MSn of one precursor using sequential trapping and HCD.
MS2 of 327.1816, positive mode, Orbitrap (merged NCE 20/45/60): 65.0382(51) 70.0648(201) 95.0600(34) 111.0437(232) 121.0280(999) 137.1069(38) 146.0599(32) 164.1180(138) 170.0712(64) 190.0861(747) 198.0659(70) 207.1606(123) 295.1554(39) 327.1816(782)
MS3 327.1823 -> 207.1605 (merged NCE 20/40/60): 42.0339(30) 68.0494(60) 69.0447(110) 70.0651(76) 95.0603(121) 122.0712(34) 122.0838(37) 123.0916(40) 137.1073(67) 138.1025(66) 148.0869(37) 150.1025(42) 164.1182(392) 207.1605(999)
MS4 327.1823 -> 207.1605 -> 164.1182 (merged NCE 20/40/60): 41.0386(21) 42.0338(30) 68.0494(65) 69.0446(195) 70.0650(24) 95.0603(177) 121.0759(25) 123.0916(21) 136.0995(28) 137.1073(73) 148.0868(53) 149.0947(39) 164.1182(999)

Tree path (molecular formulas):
C18H23N4O2+ -(C7H4O2)-> C11H19N4+ -(C2H5N)-> C9H14N3+
- Precursor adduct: [M+H]+
- Identify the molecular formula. C18H22N4O2
- What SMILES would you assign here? CC(C)c1nccc(N2CCN(C(=O)c3cccc(O)c3)CC2)n1
